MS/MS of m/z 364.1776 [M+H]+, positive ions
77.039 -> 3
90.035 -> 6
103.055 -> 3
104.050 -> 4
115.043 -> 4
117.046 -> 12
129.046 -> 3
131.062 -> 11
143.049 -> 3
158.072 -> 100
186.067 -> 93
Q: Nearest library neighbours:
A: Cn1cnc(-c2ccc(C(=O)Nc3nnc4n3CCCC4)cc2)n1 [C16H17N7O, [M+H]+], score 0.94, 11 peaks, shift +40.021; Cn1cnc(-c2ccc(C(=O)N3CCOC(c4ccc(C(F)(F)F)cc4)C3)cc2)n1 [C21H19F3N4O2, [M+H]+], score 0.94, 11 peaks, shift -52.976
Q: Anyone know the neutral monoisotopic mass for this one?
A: 363.1695
Q: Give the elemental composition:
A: C20H21N5O2
Q: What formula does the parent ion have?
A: C20H22N5O2+
Q: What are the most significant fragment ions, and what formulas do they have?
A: 186.067 C10H8N3O+, 158.072 C9H8N3+, 117.046 C7H5N2+
Q: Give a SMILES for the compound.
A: CCNC(=O)c1ccc(C)c(NC(=O)c2ccc(-c3ncn(C)n3)cc2)c1
Q: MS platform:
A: Bruker timsTOF Pro 2
Q: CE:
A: 60 eV
Q: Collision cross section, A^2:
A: 187.7
